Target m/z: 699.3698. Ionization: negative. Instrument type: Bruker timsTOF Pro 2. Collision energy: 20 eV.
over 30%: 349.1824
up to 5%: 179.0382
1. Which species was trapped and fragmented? [2M-H]-
2. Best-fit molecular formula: C16H26N6OS
3. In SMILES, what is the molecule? CC(C)CC(CN(C)C)NC(=O)NCc1nc(-c2cccs2)n[nH]1
